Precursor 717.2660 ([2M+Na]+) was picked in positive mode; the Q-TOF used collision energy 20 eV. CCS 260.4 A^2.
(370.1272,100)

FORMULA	C19H17N5O2
